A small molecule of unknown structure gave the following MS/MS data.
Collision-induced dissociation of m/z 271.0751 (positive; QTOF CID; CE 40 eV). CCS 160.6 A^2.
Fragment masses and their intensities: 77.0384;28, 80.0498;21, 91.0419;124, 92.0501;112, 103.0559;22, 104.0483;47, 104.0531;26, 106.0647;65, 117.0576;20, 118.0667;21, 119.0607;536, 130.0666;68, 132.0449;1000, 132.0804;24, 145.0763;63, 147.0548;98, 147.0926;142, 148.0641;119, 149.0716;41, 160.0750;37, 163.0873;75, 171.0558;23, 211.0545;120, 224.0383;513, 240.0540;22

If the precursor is [M+H]+, then M = 271.0751 - 1.0073 = 270.0678 Da.
Elemental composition C11H14N2O4S (+1.5 ppm, RDBE 6), picked from 39 formulas within 10 ppm.
Assigned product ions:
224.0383 C10H10NO3S+, loss of CH5NO
211.0545 C9H11N2O2S+, loss of C2H4O2
148.0641 C8H8N2O+, loss of C3H7O3S
147.0926 C9H11N2+, loss of C2H4O4S
147.0548 C8H7N2O+, loss of C3H8O3S
132.0449 C8H6NO+, loss of C3H9NO3S
119.0607 C7H7N2+, loss of C4H8O4S
92.0501 C6H6N+, loss of C5H9NO4S
91.0419 C6H5N+, loss of C5H10NO4S
Fragment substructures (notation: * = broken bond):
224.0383 *C(=O)c1ccc(N2CCCS2(=O)=O)cc1
These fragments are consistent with 4-(1,1-dioxo-1lambda6,2-thiazolidin-2-yl)-N-methoxybenzamide, C11H14N2O4S (CONC(=O)c1ccc(N2CCCS2(=O)=O)cc1).
